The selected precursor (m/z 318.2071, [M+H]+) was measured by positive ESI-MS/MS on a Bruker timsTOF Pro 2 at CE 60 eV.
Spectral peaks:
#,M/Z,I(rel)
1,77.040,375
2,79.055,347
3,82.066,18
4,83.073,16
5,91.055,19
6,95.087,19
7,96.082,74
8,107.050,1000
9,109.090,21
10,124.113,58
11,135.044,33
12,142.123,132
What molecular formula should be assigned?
C19H27NO3
Assigned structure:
CC(C)Oc1ccccc1CC(=O)N1CCC2(CCCOC2)C1
